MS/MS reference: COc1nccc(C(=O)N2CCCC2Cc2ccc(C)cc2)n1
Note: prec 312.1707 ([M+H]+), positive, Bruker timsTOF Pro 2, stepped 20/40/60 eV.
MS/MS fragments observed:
79.055 Th / 5 <C6H7+>
103.055 Th / 5 <C8H7+>
105.071 Th / 64 <C8H9+>
109.041 Th / 40 <C5H5N2O+>
111.056 Th / 5 <C5H7N2O+>
129.071 Th / 6 <C10H9+>
131.087 Th / 10 <C10H11+>
154.062 Th / 13 <C6H8N3O2+>
159.118 Th / 38 <C12H15+>
166.062 Th / 30 <C7H8N3O2+>
294.161 Th / 5 <C18H20N3O+>
312.172 Th / 100 <C18H22N3O2+>
